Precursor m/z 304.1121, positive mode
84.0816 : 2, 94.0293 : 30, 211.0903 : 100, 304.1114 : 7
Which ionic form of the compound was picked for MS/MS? [M+H]+. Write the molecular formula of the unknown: C15H17N3O2S. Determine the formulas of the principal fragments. 211.0903 C10H15N2OS+, 94.0293 C5H4NO+. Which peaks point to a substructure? 84.0816 = tetrahydropyridinium (piperidine type). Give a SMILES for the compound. O=C(NC1CCN(C(=O)c2cc[nH]c2)CC1)c1ccsc1. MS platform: Bruker timsTOF Pro 2. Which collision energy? 20 eV. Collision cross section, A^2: 174.2.
